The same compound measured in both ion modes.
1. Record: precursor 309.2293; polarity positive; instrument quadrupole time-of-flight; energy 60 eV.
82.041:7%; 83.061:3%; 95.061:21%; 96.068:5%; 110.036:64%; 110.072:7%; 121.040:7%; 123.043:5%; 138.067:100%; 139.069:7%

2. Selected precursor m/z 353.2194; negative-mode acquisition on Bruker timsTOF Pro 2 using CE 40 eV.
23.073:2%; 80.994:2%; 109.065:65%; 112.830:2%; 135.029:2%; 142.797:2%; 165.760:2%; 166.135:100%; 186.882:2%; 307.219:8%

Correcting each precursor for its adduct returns 308.2220 from 309.2293 as [M+H]+, 308.2212 from 353.2194 as [M+HCOO]-.
Formula	C16H28N4O2
Fragments	from the [M+HCOO]- precursor, 166.135 C9H16N3-, 109.065 C7H9O-
Smiles	CCc1c(NC(=O)NC2(C)CCOCC2)cnn1CC(C)C
